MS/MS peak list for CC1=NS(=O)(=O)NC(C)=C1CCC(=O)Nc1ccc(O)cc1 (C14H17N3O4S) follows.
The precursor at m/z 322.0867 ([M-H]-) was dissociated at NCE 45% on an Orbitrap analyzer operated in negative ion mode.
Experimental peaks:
strong (>30%): 159.0228 [C5H7N2O2S-] 108.0450 [C6H6NO-]
medium (5-30%): 171.0226 [C6H7N2O2S-]
weak (<5%): 322.0873 [C14H16N3O4S-] 213.0335 [C8H9N2O3S-] 134.0246 [C7H4NO2-] 41.0028 [C2HO-]
